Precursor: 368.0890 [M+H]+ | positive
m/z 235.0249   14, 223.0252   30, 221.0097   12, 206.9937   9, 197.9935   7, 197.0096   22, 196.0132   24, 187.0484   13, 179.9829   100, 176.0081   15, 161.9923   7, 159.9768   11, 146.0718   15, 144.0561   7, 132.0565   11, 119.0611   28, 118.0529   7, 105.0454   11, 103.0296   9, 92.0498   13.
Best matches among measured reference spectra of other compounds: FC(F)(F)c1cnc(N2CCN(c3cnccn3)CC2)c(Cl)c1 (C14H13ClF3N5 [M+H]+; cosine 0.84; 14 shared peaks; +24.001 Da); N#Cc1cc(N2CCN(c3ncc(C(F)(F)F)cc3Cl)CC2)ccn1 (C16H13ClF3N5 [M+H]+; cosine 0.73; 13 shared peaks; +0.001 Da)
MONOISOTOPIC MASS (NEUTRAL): 367.0812
Formula: C16H13ClF3N5
Note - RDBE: 11
Q: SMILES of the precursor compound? N#Cc1ccc(N2CCN(c3ncc(C(F)(F)F)cc3Cl)CC2)cn1
Common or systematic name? 5-{4-[3-chloro-5-(trifluoromethyl)pyridin-2-yl]piperazin-1-yl}pyridine-2-carbonitrile
MS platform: Bruker timsTOF Pro 2
Energy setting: 60 eV
CCS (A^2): 189.0
